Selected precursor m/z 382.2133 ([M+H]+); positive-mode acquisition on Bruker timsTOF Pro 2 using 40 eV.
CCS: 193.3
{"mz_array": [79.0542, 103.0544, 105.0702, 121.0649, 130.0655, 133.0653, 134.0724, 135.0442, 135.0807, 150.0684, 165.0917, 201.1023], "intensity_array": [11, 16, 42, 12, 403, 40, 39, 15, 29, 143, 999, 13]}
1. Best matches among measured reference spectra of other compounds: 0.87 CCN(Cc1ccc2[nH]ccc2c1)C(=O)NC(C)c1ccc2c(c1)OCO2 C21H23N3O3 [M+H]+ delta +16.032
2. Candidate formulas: C15H33ClN5O2P (0.0 ppm), C22H27N3O3 (+2.1 ppm), C13H32N7O2PS (-4.1 ppm); 51 CHNOPSFCl formulas within 10 ppm
3. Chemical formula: C22H27N3O3
4. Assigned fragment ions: 165.0917 C10H13O2+, 130.0655 C9H8N+, 105.0702 C8H9+
5. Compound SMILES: CCN(Cc1ccc2[nH]ccc2c1)C(=O)NC(C)c1ccc(OC)c(OC)c1
